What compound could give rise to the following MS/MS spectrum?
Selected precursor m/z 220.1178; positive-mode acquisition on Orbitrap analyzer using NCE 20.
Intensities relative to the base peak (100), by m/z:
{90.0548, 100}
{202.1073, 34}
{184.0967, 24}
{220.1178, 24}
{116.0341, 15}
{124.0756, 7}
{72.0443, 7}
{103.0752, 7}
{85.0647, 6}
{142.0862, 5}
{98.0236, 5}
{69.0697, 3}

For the [M+H]+ case the neutral comes to 220.1178 - 1.0073 = 219.1105 Da.
Against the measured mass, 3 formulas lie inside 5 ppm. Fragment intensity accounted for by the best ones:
C9H17NO5 -0.7 ppm, 83%
C5H13F4N5 -0.8 ppm, 0%
C10H21NS2 -4.6 ppm, 1%
Fragment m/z 90.0548 (C3H8NO2+) is derivable from C9H17NO5 only; C10H21NS2 lacks the atoms for it.
Best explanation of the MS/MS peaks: C9H17NO5 (-0.7 ppm, RDBE 2).
Formulas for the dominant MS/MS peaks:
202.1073 C9H16NO4+, loss of water (H2O)
184.0967 C9H14NO3+, loss of two waters (H4O2)
124.0756 C7H10NO+, loss of C2H8O4
116.0341 C4H6NO3+, loss of C5H12O2
103.0752 C5H11O2+, loss of C4H7NO3
90.0548 C3H8NO2+, loss of C6H10O3
72.0443 C3H6NO+, loss of C6H12O4
Compound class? Organic oxygen compounds > Organooxygen compounds > Alcohols and polyols
The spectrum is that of pantothenic acid, C9H17NO5, SMILES CC(C)(CO)C(O)C(=O)NCCC(=O)O.
